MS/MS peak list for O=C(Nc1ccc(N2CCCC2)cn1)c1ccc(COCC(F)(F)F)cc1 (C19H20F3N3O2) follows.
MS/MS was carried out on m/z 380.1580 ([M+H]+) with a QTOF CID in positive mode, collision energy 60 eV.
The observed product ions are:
89.039 999 C7H5+
103.055 197 C8H7+
105.045 290 C6H5N2+
119.061 203 C7H7N2+
120.081 308 C8H10N+
121.078 192
130.066 268 C9H8N+
132.069 199 C8H8N2+
147.092 665 C9H11N2+
162.103 165 C9H12N3+
189.052 223 C9H8F3O+
217.048 430 C10H8F3O2+
